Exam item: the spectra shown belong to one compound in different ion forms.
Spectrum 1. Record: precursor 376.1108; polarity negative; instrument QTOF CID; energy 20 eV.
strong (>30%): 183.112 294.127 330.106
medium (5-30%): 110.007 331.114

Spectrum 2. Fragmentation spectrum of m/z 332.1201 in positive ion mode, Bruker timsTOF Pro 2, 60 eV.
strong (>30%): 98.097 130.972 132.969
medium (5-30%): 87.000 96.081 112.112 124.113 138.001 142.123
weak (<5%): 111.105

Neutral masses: 331.1126 from 376.1108 as [M+HCOO]-; 331.1128 from 332.1201 as [M+H]+.
- Formula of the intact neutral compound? C14H22ClN3O2S
- What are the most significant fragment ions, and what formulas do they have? from the [M+HCOO]- precursor, 331.114 C14H22ClN3O2S-, 330.106 C14H21ClN3O2S-, 294.127 C14H20N3O2S-, 183.112 C9H15N2O2-, 110.007 C5H4NS-
- Report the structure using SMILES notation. O=C(NCc1ccc(Cl)s1)NCC(O)CN1CCCCC1
